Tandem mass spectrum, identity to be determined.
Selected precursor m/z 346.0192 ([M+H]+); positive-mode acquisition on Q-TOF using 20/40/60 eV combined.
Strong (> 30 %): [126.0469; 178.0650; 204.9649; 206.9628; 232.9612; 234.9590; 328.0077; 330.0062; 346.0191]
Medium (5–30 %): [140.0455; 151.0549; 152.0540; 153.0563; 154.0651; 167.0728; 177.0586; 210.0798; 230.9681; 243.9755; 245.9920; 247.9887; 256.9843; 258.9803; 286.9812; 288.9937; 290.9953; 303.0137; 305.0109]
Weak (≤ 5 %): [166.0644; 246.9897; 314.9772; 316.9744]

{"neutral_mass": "345.0113", "precursor_ion": "C15H13BrN3O2+", "fragments": "328.0077 C15H11BrN3O+, 314.9772 C14H8BrN2O2+, 286.9812 C13H8BrN2O+, 210.0798 C13H10N2O+, 204.9649 C10H6Br+, 140.0455 C5H6N3O2+, 126.0469 C10H6+", "neutral_losses": "H2O (water) to 328.0077; CH5N (methylamine) to 314.9772", "formula": "C15H12BrN3O2", "rdbe": "11", "groups": "amide; benzene ring; aryl bromide", "smiles": "Brc1cc(-c2nc(CC(=O)NC)no2)c2ccccc2c1"}
